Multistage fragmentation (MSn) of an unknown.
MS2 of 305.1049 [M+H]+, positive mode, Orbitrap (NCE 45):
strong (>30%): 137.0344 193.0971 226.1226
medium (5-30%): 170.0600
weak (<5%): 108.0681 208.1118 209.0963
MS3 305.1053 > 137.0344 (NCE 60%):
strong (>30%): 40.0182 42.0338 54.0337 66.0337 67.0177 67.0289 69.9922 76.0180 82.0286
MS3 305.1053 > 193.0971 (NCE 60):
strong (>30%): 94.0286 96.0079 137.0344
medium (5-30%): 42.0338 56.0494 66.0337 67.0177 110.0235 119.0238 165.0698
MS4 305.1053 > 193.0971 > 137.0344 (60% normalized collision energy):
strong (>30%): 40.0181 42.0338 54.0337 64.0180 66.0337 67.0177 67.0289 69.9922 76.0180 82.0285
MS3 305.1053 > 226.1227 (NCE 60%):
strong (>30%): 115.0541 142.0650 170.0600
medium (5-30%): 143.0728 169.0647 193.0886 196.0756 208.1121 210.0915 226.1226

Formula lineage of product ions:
C16H18ClN2O2+ -(C10H13Cl)-> C6H5N2O2+
C16H18ClN2O2+ -(C6H5Cl)-> C10H13N2O2+ -(C4H8)-> C6H5N2O2+
C16H18ClN2O2+ -(CH2ClNO)-> C15H16NO+
- Elemental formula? C16H17ClN2O2
- Structural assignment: CC1(C)CC(=O)C2=C(C1)NC(=O)NC2c1ccccc1Cl
